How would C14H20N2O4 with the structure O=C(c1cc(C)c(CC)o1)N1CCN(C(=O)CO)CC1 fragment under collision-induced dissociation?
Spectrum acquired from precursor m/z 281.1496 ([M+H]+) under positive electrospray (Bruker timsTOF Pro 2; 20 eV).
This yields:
        m/z  Intensität   Zuordnung
    113.072           8    C5H9N2O+
    137.060         100     C8H9O2+
    171.077           9  C7H11N2O3+
    195.065           7
    223.144           2 C12H19N2O2+
    281.150          12 C14H21N2O4+
CCS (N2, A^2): 169.1
